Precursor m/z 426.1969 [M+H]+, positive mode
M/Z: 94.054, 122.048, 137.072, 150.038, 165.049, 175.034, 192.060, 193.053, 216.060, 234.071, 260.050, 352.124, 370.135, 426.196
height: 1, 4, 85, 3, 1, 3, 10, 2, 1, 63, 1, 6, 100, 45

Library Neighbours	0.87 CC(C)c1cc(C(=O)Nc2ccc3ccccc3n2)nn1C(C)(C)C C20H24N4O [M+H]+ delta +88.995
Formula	C22H27N5O2S
Smiles	CC(=O)Nc1ccc(-c2csc(NC(=O)c3cc(C(C)C)n(C(C)(C)C)n3)n2)cc1
Name	1-tert-butyl-N-[4-(4-acetamidophenyl)-1,3-thiazol-2-yl]-5-(propan-2-yl)-1H-pyrazole-3-carboxamide
Instrument	Bruker timsTOF Pro 2
Collision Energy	20/40/60 eV combined
Ccs	216.2
